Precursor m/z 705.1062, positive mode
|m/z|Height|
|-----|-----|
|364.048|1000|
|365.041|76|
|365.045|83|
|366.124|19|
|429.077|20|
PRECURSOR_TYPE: [2M+Na]+. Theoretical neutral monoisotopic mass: 341.0583. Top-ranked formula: C15H11N5O3S. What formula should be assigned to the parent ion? C30H22N10NaO6S2+. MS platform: Bruker timsTOF Pro 2. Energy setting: 40 eV. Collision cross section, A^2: 239.5.
